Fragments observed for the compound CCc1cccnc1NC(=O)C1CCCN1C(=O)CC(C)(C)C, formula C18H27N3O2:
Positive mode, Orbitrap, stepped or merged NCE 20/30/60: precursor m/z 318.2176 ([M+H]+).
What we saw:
S (above 30% of base peak): 70.0650 [C4H8N+] / 196.1331 [C11H18NO2+] / 318.2175 [C18H28N3O2+]. M (5-30%): 57.0697 [C4H9+] / 68.0493 [C4H6N+] / 110.0600 [C6H8NO+] / 123.0915 [C7H11N2+] / 168.1383 [C10H18NO+]. W (below 5%): 209.1399 / 220.1447 [C12H18N3O+].
